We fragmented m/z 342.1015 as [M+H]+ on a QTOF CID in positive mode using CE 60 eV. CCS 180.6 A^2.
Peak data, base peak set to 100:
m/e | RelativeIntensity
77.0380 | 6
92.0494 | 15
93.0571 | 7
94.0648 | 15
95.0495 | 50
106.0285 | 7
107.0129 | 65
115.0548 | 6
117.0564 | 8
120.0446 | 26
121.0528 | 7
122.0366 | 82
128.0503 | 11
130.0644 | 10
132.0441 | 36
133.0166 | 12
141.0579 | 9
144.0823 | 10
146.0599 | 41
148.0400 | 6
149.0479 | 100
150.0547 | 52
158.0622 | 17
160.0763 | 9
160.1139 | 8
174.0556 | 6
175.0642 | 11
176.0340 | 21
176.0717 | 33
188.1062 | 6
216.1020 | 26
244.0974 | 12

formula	C15H19NO6S
groups	carboxylic acid, amide, methoxy, benzene ring
smiles	COc1cc(NC(=O)C2(S(C)(=O)=O)CCCC2)ccc1C(=O)O
name	4-(1-methanesulfonylcyclopentaneamido)-2-methoxybenzoic acid
